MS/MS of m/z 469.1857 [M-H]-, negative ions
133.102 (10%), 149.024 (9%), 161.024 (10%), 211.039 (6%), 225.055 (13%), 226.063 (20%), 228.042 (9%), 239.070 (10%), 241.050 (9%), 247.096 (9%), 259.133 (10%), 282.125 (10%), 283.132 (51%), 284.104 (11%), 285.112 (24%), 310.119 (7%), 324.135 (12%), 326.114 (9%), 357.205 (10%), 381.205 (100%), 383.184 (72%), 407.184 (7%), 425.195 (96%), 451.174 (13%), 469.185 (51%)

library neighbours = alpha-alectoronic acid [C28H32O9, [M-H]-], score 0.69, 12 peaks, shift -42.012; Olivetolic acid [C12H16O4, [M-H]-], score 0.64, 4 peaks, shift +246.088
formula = C26H30O8
fragments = 425.195 C25H29O6-; 383.184 C23H27O5-; 381.205 C24H29O4-; 285.112 C17H17O4-; 283.132 C18H19O3-
rdbe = 12
class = Phenylpropanoids and polyketides / Depsides and depsidones
np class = Polyketides > Aromatic polyketides
groups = carboxylic acid, lactone, ketone, phenol, benzene ring
smiles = CCCCCC(=O)Cc1cc(O)cc2c1C(=O)Oc1cc(O)c(C(=O)O)c(CCCCC)c1O2
name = Physodic acid
main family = Parmeliaceae
instrument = Orbitrap ID-X, MSn scans merged into one pseudo-MS2
collision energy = NCE 20/30/40/60 merged
